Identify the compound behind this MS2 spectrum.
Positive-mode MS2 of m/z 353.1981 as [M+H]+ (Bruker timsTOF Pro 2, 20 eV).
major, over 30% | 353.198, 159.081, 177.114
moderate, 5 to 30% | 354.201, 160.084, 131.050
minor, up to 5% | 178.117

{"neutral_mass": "352.1899", "fragments": "177.114 C9H13N4+; 159.081 C11H11O+; 131.050 C9H7O+", "formula": "C20H24N4O2", "rdbe": "11", "groups": "amide, benzene ring, piperidine, pyrazole", "smiles": "NC(=O)c1c[nH]nc1C1CCCN(C(=O)c2ccc(C3CCC3)cc2)C1", "name": "3-[1-(4-cyclobutylbenzoyl)piperidin-3-yl]-1H-pyrazole-4-carboxamide"}
